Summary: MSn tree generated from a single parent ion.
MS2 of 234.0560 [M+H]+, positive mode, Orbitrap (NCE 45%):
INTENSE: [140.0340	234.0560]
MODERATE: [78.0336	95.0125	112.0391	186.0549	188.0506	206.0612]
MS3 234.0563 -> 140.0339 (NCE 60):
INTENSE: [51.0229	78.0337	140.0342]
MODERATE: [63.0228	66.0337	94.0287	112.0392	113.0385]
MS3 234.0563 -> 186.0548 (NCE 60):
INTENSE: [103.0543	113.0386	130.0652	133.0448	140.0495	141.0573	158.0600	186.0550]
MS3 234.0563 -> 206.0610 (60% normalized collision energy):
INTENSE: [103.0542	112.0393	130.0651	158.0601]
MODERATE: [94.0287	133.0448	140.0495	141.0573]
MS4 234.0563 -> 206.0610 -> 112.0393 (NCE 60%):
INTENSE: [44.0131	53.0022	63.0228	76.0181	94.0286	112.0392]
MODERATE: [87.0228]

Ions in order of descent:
C12H9FNO3+ -(C6H3F)-> C6H6NO3+
C12H9FNO3+ -(CHFO)-> C11H8NO2+
C12H9FNO3+ -(CO)-> C11H9FNO2+ -(C6H3F)-> C5H6NO2+
{"formula": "C12H8FNO3", "smiles": "O=C(O)c1ccc(Oc2ccccc2F)nc1"}
